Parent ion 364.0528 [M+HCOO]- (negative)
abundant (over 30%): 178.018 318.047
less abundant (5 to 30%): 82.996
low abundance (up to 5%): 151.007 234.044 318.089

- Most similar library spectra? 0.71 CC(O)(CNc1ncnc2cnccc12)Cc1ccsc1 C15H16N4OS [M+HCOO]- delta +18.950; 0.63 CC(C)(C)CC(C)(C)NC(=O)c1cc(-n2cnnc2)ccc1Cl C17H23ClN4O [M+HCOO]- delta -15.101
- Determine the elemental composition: C15H14ClN3OS
- Ion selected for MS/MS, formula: C16H15ClN3O3S-
- Elucidated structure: OC(CCNc1ncnc2ccc(Cl)cc12)c1ccsc1
- Instrument: Orbitrap ID-X, MSn scans merged into one pseudo-MS2
- CE: merged NCE 15/20/40/60
